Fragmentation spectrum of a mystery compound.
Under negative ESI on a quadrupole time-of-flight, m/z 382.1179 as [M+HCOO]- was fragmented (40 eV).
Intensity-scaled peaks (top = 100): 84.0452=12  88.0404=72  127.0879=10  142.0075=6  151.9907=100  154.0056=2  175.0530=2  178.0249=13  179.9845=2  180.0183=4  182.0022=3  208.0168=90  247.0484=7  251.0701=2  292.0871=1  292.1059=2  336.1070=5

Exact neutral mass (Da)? 337.1193
Determine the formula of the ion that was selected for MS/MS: C17H21ClN3O5-
Peak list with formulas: 208.0168 C10H7ClNO2-; 151.9907 C7H3ClNO-; 142.0075 C6H5ClNO-; 127.0879 C6H11N2O-; 84.0452 C4H6NO-
Calculated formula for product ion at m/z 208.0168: C10H7ClNO2-
Neutral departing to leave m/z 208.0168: C7H14N2O3
Which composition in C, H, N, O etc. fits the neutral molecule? C16H20ClN3O3
Equivalents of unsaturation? 8
Anyone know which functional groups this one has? amide, aniline nitrogen, benzene ring, pyrrolidine, aryl chloride
Suggested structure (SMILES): CC1CN(C(=O)CN2CCOc3ccc(Cl)cc32)CC1C(N)=O
